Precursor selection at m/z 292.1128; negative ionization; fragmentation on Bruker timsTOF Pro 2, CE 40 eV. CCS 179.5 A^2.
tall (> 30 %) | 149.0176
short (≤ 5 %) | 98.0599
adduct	[M-H]-
formula	C14H19N3O2S
fragments	149.0176 C7H5N2S-; 98.0599 C5H8NO-
smiles	CC(C)C(CCO)NC(=O)c1sc2ncccc2c1N
